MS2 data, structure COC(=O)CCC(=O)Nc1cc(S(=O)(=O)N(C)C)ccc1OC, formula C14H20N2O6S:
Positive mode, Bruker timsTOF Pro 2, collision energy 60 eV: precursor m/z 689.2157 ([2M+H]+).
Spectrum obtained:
87.045: 7 / 115.039: 100 / 122.060: 9 / 162.057: 3 / 268.028: 22
CCS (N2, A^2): 236.6
